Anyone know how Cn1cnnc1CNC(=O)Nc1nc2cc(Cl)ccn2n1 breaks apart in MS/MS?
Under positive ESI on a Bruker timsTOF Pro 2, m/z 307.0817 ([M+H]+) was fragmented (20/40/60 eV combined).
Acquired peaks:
# MZ	Intensity
195.0074	100
113.0829	38
84.0563	18
169.0280	15
96.0562	7
139.0619	5
111.9953	4
92.0376	4
160.0385	3
307.0828	3
99.9953	3
153.0092	2
